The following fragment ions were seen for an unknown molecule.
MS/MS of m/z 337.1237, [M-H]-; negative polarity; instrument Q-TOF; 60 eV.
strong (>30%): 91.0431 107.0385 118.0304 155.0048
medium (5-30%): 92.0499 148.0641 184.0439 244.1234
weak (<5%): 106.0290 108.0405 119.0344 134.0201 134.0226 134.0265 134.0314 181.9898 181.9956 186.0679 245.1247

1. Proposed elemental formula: C16H22N2O4S
2. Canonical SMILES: CCS(=O)(=O)c1ccc(NC(=O)CN2CCCCCC2=O)cc1
